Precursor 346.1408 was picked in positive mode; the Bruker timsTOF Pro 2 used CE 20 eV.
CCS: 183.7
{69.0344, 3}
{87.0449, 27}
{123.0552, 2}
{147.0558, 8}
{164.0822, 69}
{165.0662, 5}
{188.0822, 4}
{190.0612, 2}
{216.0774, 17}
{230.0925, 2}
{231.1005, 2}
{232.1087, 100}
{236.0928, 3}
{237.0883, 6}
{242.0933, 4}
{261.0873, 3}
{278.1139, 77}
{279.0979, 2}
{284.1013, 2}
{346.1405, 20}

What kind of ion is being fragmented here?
[M+H]+
Candidate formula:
C17H19N3O5
Major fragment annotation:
278.1139 C13H16N3O4+, 242.0933 C13H12N3O2+, 232.1087 C12H14N3O2+, 216.0774 C11H10N3O2+, 188.0822 C10H10N3O+, 164.0822 C8H10N3O+, 147.0558 C8H7N2O+, 87.0449 C4H7O2+
Q: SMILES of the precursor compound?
n1c(COc2ccc(NC(=O)C3COCCO3)cc2)noc1C1CC1
